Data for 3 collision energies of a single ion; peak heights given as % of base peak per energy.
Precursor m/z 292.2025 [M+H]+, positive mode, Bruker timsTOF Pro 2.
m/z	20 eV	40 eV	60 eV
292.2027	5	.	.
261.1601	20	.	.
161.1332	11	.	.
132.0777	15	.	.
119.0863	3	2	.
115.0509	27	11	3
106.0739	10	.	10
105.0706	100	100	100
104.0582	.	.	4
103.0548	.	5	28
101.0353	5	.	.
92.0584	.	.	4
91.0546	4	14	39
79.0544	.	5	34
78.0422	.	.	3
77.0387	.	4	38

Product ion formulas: 261.1601 C15H21N2O2+; 161.1332 C12H17+; 132.0777 C4H10N3O2+; 115.0509 C4H7N2O2+; 105.0706 C8H9+; 103.0548 C8H7+; 79.0544 C6H7+; 77.0387 C6H5+. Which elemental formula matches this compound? C16H25N3O2. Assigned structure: c1cccc(C(C)(C)C(CC)NCC(=O)NC(=O)NC)c1.
